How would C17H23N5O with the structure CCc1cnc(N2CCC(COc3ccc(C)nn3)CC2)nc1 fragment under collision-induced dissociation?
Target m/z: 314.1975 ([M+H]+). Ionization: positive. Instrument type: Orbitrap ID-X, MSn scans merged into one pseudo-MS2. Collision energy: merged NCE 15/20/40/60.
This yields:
strong (>30%): 204.1496
medium (5-30%): 125.0709 136.0869 150.1026 176.1184
weak (<5%): 53.0385 69.0698 124.0870 148.0870 161.0948 162.1027 174.1028
